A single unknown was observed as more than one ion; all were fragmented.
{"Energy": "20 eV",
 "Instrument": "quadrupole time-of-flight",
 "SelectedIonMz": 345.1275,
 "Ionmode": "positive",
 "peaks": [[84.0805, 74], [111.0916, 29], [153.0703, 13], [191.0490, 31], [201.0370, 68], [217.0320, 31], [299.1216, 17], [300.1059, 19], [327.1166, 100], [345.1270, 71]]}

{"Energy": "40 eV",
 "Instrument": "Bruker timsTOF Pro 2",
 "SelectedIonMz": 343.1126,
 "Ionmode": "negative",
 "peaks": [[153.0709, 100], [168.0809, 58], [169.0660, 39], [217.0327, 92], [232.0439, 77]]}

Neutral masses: 344.1202 from 345.1275 as [M+H]+; 344.1199 from 343.1126 as [M-H]-.
Question: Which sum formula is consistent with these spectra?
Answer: C18H20N2O3S
Question: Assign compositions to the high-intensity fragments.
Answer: from the [M-H]- precursor, 232.0439 C12H10NO2S-, 217.0327 C12H9O2S-, 153.0709 C12H9-
Question: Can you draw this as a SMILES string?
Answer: O=C1NCCCCC1NS(=O)(=O)c1ccc(-c2ccccc2)cc1
